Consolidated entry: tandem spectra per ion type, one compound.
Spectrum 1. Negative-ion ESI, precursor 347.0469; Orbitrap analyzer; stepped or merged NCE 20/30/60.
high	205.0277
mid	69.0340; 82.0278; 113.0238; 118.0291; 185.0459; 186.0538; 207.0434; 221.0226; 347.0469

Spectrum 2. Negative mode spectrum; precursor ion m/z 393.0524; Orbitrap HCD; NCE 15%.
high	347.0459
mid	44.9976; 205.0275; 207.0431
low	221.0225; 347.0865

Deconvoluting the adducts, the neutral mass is 348.0542 from 347.0469 as [M-H]-, 348.0542 from 393.0524 as [M+HCOO]-.
- Identify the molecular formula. C16H14Cl2N4O
- Fragmentation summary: from the [M-H]- precursor, 207.0434 C9H8ClN4-; 205.0277 C9H6ClN4-; 186.0538 C9H6N4O-; 118.0291 C7H4NO-; 82.0278 C2H2N4-
- Give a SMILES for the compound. c1ccc(Cl)c(COc2ccc(Cl)cc2CNc2ncn[nH]2)c1
- Chemical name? N-{5-chloro-2-[(2-chlorobenzyl)oxy]benzyl}-1H-1,2,4-triazol-3-amine
